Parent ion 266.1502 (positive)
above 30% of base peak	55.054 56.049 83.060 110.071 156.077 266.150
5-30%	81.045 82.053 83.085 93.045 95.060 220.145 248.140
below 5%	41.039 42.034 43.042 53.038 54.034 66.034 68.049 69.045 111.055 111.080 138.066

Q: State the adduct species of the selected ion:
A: [M+H]+
Q: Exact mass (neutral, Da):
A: 265.1426
Q: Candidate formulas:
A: C13H19N3O3 (+1.1 ppm), C11H21F2N3S (+1.9 ppm), C10H20FN3O4 (-3.2 ppm), C7H20N7O2P (+5.0 ppm); 5 CHNOPSFCl formulas within 5 ppm
Q: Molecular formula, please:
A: C13H19N3O3
Q: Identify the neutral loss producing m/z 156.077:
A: C7H10O
Q: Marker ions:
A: 110.071 = histidine immonium
Q: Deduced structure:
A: C1C(C(=O)NC(Cc2cnc[nH]2)C(=O)O)CC1(C)C
Q: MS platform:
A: Orbitrap ID-X, MSn scans merged into one pseudo-MS2
Q: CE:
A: merged NCE 20/30/40/60
